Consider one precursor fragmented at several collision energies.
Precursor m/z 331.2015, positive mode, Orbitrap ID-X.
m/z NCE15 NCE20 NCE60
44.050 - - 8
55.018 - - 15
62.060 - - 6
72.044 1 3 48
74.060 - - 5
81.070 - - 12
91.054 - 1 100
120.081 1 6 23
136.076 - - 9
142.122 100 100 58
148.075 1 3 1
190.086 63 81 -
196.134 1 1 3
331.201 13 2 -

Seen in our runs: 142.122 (C8H16NO+) tops the low-energy scan, 91.054 (C7H7+) tops the high-energy scan.
adduct: [M+H]+
formula: C19H26N2O3
smiles: C1COC2CCCCC2N1C(=O)CCNC(=O)Cc1ccccc1
